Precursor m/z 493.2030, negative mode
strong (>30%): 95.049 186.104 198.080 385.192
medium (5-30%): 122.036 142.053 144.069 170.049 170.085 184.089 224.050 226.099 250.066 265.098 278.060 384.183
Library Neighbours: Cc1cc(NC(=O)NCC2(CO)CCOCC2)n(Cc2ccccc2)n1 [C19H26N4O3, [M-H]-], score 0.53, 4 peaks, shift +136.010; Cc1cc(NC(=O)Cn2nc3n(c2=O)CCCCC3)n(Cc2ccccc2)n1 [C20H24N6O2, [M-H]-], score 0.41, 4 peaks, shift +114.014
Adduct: [M-H]-
Formula: C25H30N6O3S
Fragments: 384.183 C23H22N5O-; 278.060 C12H12N3O3S-; 250.066 C11H12N3O2S-; 226.099 C13H12N3O-; 224.050 C9H10N3O2S-; 186.104 C11H12N3-; 184.089 C11H10N3-; 122.036 C5H4N3O-
Name: N-(1-benzyl-3-methyl-1H-pyrazol-5-yl)-3-[5-(dimethylsulfamoyl)-1-ethyl-1H-1,3-benzodiazol-2-yl]propanamide
Smiles: CCn1c(CCC(=O)Nc2cc(C)nn2Cc2ccccc2)nc2cc(S(=O)(=O)N(C)C)ccc21
Instrument: Bruker timsTOF Pro 2
Collision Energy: 60 eV
Ccs: 219.1
